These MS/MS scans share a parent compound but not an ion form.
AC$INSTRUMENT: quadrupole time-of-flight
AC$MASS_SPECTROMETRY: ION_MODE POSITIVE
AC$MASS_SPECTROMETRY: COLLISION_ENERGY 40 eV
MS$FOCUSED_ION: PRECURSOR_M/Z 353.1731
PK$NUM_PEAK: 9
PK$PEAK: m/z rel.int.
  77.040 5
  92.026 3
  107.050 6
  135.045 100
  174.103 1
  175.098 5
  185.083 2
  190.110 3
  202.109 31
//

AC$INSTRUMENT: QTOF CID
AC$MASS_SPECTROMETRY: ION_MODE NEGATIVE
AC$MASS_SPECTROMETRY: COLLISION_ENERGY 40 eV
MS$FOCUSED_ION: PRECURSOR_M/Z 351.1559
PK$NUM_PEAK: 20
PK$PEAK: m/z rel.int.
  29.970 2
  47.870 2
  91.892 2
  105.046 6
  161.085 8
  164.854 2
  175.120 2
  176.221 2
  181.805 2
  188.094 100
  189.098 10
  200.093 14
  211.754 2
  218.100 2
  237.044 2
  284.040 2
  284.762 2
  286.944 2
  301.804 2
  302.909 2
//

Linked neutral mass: 352.1658 from 353.1731 as [M+H]+; 352.1632 from 351.1559 as [M-H]-
Molecular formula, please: C18H20N6O2
Fragment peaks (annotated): from the [M-H]- precursor, 200.093 C10H10N5-, 188.094 C9H10N5-, 161.085 C8H9N4-, 105.046 C6H5N2-
Elucidated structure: CCc1nc(C2CN(C(=O)c3ccc(OC)cc3)Cc3cn[nH]c32)n[nH]1
